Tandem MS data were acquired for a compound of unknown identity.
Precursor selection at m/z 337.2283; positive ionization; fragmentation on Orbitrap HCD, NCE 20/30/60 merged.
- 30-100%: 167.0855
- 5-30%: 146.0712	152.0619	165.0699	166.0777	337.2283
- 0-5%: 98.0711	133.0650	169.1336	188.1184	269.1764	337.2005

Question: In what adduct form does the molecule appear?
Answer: [M+H]+
Question: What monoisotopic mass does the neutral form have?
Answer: 336.2202
Question: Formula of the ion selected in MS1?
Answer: C22H29N2O+
Question: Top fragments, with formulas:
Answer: 167.0855 C13H11+; 166.0777 C13H10+; 165.0699 C13H9+
Question: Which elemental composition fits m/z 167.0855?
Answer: C13H11+
Question: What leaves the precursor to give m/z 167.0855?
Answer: C9H18N2O
Question: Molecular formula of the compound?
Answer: C22H28N2O
Question: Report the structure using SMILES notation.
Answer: CC(C)(C)NC(=O)C1CCN(C(c2ccccc2)c2ccccc2)C1
